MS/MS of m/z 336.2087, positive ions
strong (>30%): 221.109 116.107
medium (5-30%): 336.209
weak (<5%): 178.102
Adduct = [M+H]+
Neutral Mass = 335.2009
Candidate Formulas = C19H30NO2P (0.0 ppm), C11H26FN9S (-0.5 ppm), C20H30ClNO (-0.5 ppm), C18H26FN3O2 (+1.5 ppm), C15H27F2N3O3 (-1.9 ppm); 11 CHNOPSFCl formulas within 5 ppm
Formula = C18H26FN3O2
Precursor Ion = C18H27FN3O2+
Fragments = 221.109 C12H14FN2O+, 178.102 C11H13FN+, 116.107 C6H14NO+
Groups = alcohol, aniline nitrogen, urea, benzene ring, piperidine, pyrrolidine, aryl fluoride
Smiles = CC(O)C1CCN(C(=O)NC2CCCN(c3ccccc3F)C2)C1
Instrument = Orbitrap ID-X
Collision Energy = NCE 20%
